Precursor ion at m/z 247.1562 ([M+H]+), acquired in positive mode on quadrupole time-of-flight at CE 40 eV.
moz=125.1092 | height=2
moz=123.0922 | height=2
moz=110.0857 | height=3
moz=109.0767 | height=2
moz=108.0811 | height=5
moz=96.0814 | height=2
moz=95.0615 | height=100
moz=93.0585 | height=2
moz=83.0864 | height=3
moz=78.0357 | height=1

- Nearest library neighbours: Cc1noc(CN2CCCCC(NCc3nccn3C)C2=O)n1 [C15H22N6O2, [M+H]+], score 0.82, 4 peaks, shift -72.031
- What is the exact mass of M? 246.1481
- What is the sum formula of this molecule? C13H18N4O
- What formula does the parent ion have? C13H19N4O+
- Functional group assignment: pyrazole
- Which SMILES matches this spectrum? Cc1ccn(Cc2nc(C(C)C3(C)CC3)no2)n1
